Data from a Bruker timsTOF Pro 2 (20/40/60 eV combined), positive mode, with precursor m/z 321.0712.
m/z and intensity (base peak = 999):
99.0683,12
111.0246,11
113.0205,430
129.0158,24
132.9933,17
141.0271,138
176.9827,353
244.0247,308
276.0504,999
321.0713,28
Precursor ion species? [M+H]+
What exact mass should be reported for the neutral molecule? 320.0642
Give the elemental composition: C12H14F2N2O4S
What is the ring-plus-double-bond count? 6
Which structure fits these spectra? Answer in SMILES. COC1CC(C(N)=O)N(S(=O)(=O)c2cccc(F)c2F)C1
